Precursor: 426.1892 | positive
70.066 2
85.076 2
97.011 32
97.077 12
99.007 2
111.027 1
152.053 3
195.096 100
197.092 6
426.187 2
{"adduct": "[M+H]+", "candidate_formulas": "C20H31N3O3S2 (+2.9 ppm), C12H27F4N7O3S (-3.1 ppm), C13H31F3N5O3PS (-4.3 ppm); 128 CHNOPSFCl formulas within 10 ppm", "formula": "C20H31N3O3S2", "groups": "amide; sulfone; tertiary amine; piperazine; thiophene", "smiles": "O=C(CN1CCN(Cc2ccsc2)CC1)N(C1CCCC1)C1CCS(=O)(=O)C1", "instrument": "Bruker timsTOF Pro 2", "collision_energy": "40 eV", "ccs": "199.1"}
